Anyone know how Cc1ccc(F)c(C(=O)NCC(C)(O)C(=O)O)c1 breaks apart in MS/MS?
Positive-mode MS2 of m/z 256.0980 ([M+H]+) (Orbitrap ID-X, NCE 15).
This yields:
peak_mz:74.060 h:0.079 assignment:C3H8NO+
peak_mz:102.055 h:0.077 assignment:C4H8NO2+
peak_mz:137.040 h:0.852 assignment:C8H6FO+
peak_mz:210.093 h:1.000 assignment:C11H13FNO2+
peak_mz:238.088 h:0.020 assignment:C12H13FNO3+
peak_mz:256.098 h:0.373 assignment:C12H15FNO4+
